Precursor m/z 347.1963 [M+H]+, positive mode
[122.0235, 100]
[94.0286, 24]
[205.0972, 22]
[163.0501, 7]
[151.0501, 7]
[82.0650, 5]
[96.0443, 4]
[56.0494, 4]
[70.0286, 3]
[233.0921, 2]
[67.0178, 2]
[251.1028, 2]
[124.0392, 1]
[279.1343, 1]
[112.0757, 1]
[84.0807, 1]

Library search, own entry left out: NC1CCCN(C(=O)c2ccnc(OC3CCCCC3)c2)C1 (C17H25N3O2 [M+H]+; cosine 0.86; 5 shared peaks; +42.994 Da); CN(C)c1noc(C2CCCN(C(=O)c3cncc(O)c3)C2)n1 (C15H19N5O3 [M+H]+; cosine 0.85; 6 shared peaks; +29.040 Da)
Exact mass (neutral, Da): 346.1893
Write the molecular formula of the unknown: C19H26N2O4
Fragment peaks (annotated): 205.0972 C11H13N2O2+; 163.0501 C8H7N2O2+; 151.0501 C7H7N2O2+; 122.0235 C6H4NO2+; 94.0286 C5H4NO+
Which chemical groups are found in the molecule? ester, amide, pyridine, piperidine
Canonical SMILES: CCOC(=O)C1CCN(C(=O)c2ccnc(OC3CCCC3)c2)CC1
MS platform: Orbitrap ID-X
Which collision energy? 60% (normalized)
